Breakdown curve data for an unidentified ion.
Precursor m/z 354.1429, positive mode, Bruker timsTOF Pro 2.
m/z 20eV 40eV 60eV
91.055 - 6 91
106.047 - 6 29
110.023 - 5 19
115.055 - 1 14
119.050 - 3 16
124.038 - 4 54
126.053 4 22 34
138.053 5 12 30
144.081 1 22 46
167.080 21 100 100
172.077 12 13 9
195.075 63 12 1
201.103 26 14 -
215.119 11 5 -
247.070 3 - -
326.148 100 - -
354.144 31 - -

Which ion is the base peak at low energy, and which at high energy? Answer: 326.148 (C16H19F3N3O+) and 167.080 (C6H10F3N2+), respectively.
What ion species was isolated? [M+H]+. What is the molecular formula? C17H18F3N3O2. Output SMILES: Cc1ccc(-c2cc(CN3CCN(CC(F)(F)F)C(=O)C3)on2)cc1.
